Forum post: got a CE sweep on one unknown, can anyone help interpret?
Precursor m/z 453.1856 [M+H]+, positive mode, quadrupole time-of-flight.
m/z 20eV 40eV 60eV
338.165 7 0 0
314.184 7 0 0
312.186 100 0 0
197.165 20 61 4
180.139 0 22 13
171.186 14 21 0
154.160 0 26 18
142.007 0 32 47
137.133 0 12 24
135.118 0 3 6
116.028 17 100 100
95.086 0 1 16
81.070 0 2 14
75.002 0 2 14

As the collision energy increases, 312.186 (C14H26N5OS+) gives way to 116.028 (C3H6N3S+) as the dominant ion.
Question: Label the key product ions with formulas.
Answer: 312.186 C14H26N5OS+; 197.165 C11H21N2O+; 180.139 C11H18NO+; 171.186 C10H23N2+; 154.160 C10H20N+; 142.007 C4H4N3OS+; 137.133 C10H17+; 116.028 C3H6N3S+
Question: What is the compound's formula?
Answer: C18H28N8O2S2
Question: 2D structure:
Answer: Cc1nnc(NC(=O)NCC2(C)CC(NC(=O)Nc3nnc(C)s3)CC(C)(C)C2)s1
